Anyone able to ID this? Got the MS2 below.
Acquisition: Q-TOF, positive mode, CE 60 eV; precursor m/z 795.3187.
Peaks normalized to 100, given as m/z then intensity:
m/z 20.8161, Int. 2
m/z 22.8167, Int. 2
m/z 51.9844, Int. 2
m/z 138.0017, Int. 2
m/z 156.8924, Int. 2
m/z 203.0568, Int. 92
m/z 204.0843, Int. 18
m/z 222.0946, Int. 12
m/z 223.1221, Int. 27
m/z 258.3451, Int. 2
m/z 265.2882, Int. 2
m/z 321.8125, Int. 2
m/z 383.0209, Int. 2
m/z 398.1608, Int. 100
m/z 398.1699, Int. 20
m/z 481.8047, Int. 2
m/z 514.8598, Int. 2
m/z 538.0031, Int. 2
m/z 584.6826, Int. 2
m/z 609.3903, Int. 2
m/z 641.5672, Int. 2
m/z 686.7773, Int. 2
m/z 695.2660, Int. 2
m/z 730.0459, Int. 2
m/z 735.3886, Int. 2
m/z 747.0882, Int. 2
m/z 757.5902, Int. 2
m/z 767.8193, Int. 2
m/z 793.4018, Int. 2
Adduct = [2M+H]+
Formula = C23H19N5O2
Rdbe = 17
Smiles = c1ccc2c(c1)C(c1ccccc1)CN2C(=O)c1cnn(-c2ccc(=O)[nH]n2)c1C
